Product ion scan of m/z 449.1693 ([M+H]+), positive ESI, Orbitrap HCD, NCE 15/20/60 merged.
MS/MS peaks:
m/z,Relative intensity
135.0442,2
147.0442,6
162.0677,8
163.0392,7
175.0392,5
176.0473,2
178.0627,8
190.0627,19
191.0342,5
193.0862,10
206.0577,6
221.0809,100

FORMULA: C23H23F3N2O4
NAME: TG6-10-1
SMILES: COc1cc(C=CC(=O)NCCn2c(C(F)(F)F)cc3ccccc32)cc(OC)c1OC
